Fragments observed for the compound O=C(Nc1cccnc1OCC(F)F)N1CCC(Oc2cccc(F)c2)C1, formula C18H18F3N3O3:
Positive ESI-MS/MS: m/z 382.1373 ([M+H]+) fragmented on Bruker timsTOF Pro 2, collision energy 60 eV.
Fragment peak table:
70.0658 <13> C4H8N+, 83.0296 <12> C5H4F+, 95.0298 <12>, 109.0451 <100> C7H6F+, 119.0243 <19> C6H3N2O+
125.0405 <30>, 136.0272 <38> C6H4N2O2+, 137.0381 <51>
Ion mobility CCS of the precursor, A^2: 187.3
